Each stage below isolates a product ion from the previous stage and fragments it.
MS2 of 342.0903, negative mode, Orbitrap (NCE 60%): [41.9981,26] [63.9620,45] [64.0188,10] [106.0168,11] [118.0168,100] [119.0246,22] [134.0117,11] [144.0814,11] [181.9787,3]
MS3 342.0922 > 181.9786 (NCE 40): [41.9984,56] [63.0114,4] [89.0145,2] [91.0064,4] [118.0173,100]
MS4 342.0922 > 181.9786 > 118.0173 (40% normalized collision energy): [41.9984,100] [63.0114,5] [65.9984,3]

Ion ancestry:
C17H16N3O3S- -(C11H14N)-> C6H2N2O3S- -(O2S)-> C6H2N2O-
1. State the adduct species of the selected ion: [M-H]-
2. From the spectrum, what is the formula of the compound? C17H17N3O3S
3. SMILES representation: c12cc(C)ccc1C(NS(=O)(=O)c1cnc3onc(C)c3c1)CC2
